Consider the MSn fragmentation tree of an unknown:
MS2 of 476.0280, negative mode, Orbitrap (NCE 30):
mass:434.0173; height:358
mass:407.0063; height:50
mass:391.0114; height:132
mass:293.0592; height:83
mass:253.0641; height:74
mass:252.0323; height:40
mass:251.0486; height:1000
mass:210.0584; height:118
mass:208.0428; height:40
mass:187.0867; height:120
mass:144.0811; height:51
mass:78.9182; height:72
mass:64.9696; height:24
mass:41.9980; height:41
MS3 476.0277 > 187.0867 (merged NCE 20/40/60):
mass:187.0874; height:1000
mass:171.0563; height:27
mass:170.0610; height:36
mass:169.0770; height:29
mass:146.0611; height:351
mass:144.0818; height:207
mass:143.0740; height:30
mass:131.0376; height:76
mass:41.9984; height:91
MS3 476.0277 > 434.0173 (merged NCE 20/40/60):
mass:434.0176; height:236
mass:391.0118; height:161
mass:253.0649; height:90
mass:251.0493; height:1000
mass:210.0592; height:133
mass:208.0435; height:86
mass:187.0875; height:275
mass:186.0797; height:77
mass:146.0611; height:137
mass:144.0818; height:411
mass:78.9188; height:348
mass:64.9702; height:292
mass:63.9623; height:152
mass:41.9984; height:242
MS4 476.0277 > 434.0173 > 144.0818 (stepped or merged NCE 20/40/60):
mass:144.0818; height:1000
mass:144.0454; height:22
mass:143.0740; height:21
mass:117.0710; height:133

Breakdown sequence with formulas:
C20H19BrN3O4S- -(C9H8BrNO3S)-> C11H11N2O-
C20H19BrN3O4S- -(C2H2O)-> C18H17BrN3O3S- -(C8H7BrN2O3S)-> C10H10N-
Q: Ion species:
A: [M-H]-
Q: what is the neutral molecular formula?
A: C20H20BrN3O4S
Q: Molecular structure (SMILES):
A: CC(=O)Nc1onc(C)c1-c1ccc(C)c(S(=O)(=O)NCc2ccc(Br)cc2)c1
Q: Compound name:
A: N-[4-(3-{[(4-BROMOPHENYL)METHYL]SULFAMOYL}-4-METHYLPHENYL)-3-METHYL-1,2-OXAZOL-5-YL]ACETAMIDE
